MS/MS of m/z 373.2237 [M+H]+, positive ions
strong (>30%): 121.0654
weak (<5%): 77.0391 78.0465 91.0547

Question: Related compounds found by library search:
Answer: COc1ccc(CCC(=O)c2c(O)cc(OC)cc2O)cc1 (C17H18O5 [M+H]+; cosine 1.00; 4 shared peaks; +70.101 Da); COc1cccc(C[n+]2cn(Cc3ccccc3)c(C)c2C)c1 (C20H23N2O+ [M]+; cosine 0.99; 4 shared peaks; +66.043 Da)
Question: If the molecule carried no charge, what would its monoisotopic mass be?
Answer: 372.2161
Question: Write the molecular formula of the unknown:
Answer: C20H28N4O3
Question: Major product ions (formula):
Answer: 121.0654 C8H9O+
Question: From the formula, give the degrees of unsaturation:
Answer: 9
Question: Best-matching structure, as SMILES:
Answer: COc1ccc(Cn2ccc(NC(=O)N3CC(C)(C)OC(C)(C)C3)n2)cc1
Question: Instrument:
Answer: Bruker timsTOF Pro 2
Question: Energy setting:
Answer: 40 eV
Question: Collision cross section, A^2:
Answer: 198.7
